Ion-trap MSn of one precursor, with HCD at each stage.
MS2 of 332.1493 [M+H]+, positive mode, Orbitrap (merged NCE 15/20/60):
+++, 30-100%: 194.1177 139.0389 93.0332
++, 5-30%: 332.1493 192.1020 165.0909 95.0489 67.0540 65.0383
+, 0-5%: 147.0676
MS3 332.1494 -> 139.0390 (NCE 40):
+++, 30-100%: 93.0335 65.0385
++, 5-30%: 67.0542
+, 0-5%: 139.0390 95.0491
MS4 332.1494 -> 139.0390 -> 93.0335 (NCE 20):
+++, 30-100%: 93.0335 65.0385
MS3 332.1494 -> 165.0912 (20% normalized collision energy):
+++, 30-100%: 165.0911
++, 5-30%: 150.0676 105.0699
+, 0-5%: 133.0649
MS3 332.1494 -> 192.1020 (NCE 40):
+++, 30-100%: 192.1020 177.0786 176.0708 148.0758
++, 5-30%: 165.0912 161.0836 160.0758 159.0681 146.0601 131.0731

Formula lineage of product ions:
C18H22NO5+ -(C11H15NO2)-> C7H7O3+ -(CH2O2)-> C6H5O+
C18H22NO5+ -(C8H9NO3)-> C10H13O2+
C18H22NO5+ -(C7H8O3)-> C11H14NO2+
Predicted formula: C18H21NO5
Structure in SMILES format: COc1cc2c(cc1OC)CN(C(C)c1ccc(C(=O)O)o1)CC2
Any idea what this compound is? 5-[1-(6,7-dimethoxy-1,2,3,4-tetrahydroisoquinolin-2-yl)ethyl]furan-2-carboxylic acid
